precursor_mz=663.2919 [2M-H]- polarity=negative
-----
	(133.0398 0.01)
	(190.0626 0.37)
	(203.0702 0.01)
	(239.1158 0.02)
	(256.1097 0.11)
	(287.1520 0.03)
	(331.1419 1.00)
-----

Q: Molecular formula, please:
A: C16H20N4O4
Q: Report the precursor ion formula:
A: C32H39N8O8-
Q: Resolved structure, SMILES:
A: COC(=O)N1CCC(NCc2nc(-c3cccc(O)c3)no2)CC1
Q: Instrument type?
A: Bruker timsTOF Pro 2
Q: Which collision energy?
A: 40 eV
Q: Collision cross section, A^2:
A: 254.3
